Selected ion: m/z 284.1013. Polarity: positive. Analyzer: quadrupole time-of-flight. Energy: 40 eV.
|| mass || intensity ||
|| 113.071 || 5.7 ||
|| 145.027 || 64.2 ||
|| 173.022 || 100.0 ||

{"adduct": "[M+H]+", "formula": "C13H12F3N3O", "smiles": "FC(F)(F)c1cccc(C(=O)Nc2cc(C)nn2C)c1"}
